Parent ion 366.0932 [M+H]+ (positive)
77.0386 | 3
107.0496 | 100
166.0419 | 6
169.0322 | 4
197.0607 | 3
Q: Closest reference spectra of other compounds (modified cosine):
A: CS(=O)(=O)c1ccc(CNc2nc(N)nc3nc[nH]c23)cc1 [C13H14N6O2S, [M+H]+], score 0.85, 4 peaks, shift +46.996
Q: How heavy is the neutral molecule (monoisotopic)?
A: 365.0852
Q: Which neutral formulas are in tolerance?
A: C10H20N7O2PS2 (+0.5 ppm), C18H20ClNO3S (+1.9 ppm), C11H14ClF6N5 (+4.7 ppm), C14H18F2NO6P (+5.3 ppm); 124 CHNOPSFCl formulas within 10 ppm
Q: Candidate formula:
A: C18H20ClNO3S
Q: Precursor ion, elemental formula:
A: C18H21ClNO3S+
Q: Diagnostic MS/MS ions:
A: 77.0386 = phenyl
Q: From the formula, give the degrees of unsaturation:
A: 9
Q: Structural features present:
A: sulfone, tertiary amine, benzene ring, morpholine, aryl chloride
Q: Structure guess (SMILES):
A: CS(=O)(=O)c1ccc(CN2CCOC(c3ccc(Cl)cc3)C2)cc1
Q: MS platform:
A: Bruker timsTOF Pro 2
Q: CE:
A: 40 eV
Q: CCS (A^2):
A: 195.4
